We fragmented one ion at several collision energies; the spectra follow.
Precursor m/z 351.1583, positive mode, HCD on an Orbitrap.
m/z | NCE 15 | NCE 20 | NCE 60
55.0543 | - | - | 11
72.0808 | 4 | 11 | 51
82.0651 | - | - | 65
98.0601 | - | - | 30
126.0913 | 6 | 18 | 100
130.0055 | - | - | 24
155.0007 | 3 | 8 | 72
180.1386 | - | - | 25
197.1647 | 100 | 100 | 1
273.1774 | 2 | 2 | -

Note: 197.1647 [C11H21N2O+] is the top peak at low CE, replaced by 126.0913 [C7H12NO+] once the energy is high.
- Adduct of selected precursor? [M+H]+
- What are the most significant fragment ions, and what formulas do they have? 197.1647 C11H21N2O+; 180.1386 C11H18NO+; 155.0007 C6H4ClN2O+; 126.0913 C7H12NO+; 98.0601 C5H8NO+; 82.0651 C5H8N+; 72.0808 C4H10N+; 55.0543 C4H7+
- What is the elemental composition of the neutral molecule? C17H23ClN4O2
- What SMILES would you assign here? O=C(CC1CCN(C(=O)Nc2cc(Cl)ccn2)CC1)N1CCCC1
